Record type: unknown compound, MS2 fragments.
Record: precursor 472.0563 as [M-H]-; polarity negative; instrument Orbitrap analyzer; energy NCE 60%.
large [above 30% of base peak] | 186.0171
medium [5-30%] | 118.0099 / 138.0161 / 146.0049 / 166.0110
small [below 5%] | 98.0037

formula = C20H13F6N3O2S
class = Benzene and substituted derivatives / Benzoic acids and derivatives
name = Monepantel
smiles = CC(C#N)(COc1cc(C#N)ccc1C(F)(F)F)NC(=O)c1ccc(SC(F)(F)F)cc1
